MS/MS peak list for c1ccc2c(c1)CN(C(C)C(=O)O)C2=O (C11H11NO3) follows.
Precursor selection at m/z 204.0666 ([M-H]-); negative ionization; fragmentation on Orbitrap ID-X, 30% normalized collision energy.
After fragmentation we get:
{"peaks": [[41.9981,100.0],[91.0549,21.9],[121.0530,3.8],[132.0453,4.1],[133.0654,5.2],[144.0454,15.4],[158.0610,8.8],[160.0766,83.9],[204.0667,10.7]]}
